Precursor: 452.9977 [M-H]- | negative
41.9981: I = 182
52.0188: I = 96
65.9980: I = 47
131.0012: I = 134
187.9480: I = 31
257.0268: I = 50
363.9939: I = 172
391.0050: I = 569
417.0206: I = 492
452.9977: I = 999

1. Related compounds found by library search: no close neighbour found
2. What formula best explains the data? C18H15ClN2O6S2
3. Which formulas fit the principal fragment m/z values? 417.0206 C18H13N2O6S2-; 187.9480 C5H2NO3S2-; 131.0012 C4H4ClN2O-; 65.9980 C3NO-; 52.0188 C3H2N-
4. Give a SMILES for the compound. Cc1cc2c(cc1CC(=O)c1sccc1S(=O)(=O)Nc1onc(C)c1Cl)OCO2
5. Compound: Sitaxsentan
6. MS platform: Orbitrap ID-X
7. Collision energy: merged NCE 20/30/60
